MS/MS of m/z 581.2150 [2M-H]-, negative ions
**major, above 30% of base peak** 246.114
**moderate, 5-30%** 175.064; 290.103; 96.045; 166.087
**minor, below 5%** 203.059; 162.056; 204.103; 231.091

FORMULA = C15H17NO5
PRECURSOR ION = C30H33N2O10-
SMILES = Cc1oc(C(C)C)cc1C(=O)NCc1ccc(C(=O)O)o1
INSTRUMENT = Bruker timsTOF Pro 2
COLLISION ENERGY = 40 eV
CCS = 253.5
